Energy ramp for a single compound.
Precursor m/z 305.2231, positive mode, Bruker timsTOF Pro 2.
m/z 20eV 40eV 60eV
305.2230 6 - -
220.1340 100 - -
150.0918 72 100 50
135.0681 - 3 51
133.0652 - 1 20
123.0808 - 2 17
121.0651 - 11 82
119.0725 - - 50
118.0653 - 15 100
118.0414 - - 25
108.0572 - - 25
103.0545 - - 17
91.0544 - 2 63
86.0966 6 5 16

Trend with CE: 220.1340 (C13H18NO2+) dominant early, 118.0653 (C8H8N+) dominant late.
ADDUCT: [M+H]+
FORMULA: C18H28N2O2
SMILES: COc1ccc(C(CNC(=O)C(C)C)N2CCCCC2)cc1
